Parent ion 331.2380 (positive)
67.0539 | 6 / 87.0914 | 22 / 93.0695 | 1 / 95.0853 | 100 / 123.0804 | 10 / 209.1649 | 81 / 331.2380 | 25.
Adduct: [M+H]+
Neutral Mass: 330.2307
Formula: C20H30N2O2
Smiles: O=C(C1CC2CCC1C2)N1CCN(C(=O)C2CC3CCC2C3)CC1
Instrument: Orbitrap ID-X
Collision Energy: NCE 20/30/60 merged
